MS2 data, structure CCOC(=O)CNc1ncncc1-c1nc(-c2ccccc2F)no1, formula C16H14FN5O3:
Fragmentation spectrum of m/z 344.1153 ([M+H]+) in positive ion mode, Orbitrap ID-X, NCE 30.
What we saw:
MZ: 108.0554 152.0453 180.0401 180.0766 208.0716 270.0785 316.0837 344.1146
Int.: 0.043 0.196 0.069 1.000 0.089 0.153 0.196 0.300
label: [C5H6N3+] [C6H6N3O2+] - [C8H10N3O2+] - [C13H9FN5O+] [C14H11FN5O3+] [C16H15FN5O3+]
